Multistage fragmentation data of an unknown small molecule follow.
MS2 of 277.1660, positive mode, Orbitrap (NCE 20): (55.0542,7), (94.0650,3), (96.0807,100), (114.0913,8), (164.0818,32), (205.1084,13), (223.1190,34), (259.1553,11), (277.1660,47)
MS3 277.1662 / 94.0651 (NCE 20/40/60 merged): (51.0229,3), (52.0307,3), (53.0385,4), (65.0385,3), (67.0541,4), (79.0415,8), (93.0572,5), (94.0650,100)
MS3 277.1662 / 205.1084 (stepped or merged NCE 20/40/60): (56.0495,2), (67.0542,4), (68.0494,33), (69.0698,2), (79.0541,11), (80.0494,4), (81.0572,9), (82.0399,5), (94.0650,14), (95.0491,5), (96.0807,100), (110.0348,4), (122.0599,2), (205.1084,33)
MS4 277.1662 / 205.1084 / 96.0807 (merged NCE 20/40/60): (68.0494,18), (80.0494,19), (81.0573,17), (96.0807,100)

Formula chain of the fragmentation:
C14H21N4O2+, minus C8H13N3O2 gives C6H8N+
C14H21N4O2+, minus C4H8O gives C10H13N4O+, minus C4H3N3O gives C6H10N+
Adduct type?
[M+H]+
Which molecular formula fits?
C14H20N4O2
Annotated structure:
O=C(Nc1cnn(CC2CC2)c1)N1CC(O)C2(CC2)C1
